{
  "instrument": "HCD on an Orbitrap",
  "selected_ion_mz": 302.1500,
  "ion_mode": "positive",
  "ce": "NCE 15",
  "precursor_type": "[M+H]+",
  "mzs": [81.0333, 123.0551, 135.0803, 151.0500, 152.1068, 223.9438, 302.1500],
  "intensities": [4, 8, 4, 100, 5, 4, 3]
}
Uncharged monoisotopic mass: 301.1426. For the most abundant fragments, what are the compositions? 152.1068 C9H14NO+, 151.0500 C7H7N2O2+, 123.0551 C6H7N2O+. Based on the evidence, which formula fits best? C16H19N3O3. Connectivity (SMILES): C(C(=O)NCCc1ccc(OC)cc1)n1nc(C)ccc1=O.
